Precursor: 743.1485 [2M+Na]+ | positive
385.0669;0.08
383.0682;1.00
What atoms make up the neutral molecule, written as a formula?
C17H16N2O5S
Precursor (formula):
C34H32N4NaO10S2+
MS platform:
Bruker timsTOF Pro 2
CE:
20 eV
Collision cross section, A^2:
251.5
